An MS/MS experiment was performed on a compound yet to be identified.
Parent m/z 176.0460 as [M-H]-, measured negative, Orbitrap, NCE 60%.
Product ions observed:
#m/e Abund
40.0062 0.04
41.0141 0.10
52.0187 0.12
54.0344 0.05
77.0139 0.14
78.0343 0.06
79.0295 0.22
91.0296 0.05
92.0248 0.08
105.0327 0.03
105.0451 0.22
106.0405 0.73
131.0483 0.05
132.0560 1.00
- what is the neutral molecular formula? C8H7N3O2
- Proposed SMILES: Cc1nc2ncccn2c1C(=O)O
